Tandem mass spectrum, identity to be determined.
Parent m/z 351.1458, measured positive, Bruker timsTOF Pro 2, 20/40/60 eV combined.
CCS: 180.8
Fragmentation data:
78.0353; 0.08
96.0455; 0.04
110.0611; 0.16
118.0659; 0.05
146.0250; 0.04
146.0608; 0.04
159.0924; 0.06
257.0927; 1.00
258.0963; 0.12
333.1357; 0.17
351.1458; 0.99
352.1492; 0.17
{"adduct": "[M+H]+", "neutral_mass": "350.1379", "precursor_ion": "C19H19N4O3+", "fragments": "333.1357 C19H17N4O2+; 257.0927 C14H13N2O3+; 118.0659 C8H8N+; 110.0611 C6H8NO+; 78.0353 C5H4N+", "neutral_losses": "H2O (water) to 333.1357", "formula": "C19H18N4O3", "rdbe": "13", "groups": "amide, benzene ring, pyridine", "smiles": "Cc1noc(C)c1CC(=O)Nc1cccc(C(=O)Nc2ccccn2)c1"}
